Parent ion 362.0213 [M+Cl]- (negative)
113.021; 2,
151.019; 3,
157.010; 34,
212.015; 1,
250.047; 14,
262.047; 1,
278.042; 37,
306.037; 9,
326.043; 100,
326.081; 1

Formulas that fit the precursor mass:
C15H9F4NO3 (+0.1 ppm), C13H6FN7O3 (+0.9 ppm), C14H14ClNO6 (+2.9 ppm), C18H8F3NO2 (+3.6 ppm); 47 CHNOPSFCl formulas within 5 ppm
Predicted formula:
C15H9F4NO3
Top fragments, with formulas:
326.043 C15H8F4NO3-; 306.037 C15H7F3NO3-; 278.042 C14H7F3NO2-
Proposed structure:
O=C(COC(=O)c1ccc(F)cc1F)Nc1cc(F)cc(F)c1
Instrument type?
Orbitrap ID-X
Energy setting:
NCE 20%
